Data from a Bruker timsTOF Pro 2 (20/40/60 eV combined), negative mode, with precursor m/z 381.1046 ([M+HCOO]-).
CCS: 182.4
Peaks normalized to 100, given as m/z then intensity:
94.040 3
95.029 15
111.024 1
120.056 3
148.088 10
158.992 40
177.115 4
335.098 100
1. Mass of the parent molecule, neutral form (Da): 336.1056
2. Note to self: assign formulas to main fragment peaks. 335.098 C15H16FN4O2S-; 158.992 C6H4FO2S-; 95.029 C6H4F-
3. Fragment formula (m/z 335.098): C15H16FN4O2S-
4. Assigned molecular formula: C15H17FN4O2S
5. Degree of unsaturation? 9
6. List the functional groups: sulfonamide; benzene ring; piperidine; aryl fluoride
7. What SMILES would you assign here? O=S(=O)(c1cccc(F)c1)N1CCC(Nc2cccnn2)CC1
8. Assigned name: N-[1-(3-fluorobenzenesulfonyl)piperidin-4-yl]pyridazin-3-amine
